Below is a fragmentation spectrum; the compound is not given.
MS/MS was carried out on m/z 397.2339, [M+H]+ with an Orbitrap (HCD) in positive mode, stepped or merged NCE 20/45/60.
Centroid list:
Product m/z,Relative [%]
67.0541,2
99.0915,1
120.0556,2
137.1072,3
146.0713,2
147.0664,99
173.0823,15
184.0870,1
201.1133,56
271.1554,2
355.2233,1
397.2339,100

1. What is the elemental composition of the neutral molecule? C21H28N6O2
2. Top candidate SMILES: CC(=O)N1CCN(CC#CCOC2CCN(c3nccn4nccc34)CC2)CC1
